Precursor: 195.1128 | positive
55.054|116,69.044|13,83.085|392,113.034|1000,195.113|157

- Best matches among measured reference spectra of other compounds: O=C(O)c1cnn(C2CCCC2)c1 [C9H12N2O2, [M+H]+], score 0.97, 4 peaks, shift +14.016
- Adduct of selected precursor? [M+H]+
- Neutral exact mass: 194.1055
- Predicted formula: C10H14N2O2
- Which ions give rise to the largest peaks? 113.034 C4H5N2O2+, 83.085 C6H11+, 55.054 C4H7+
- Translate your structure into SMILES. O=C(O)c1cnn(C2CCCCC2)c1
- MS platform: Orbitrap ID-X
- Energy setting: NCE 20%
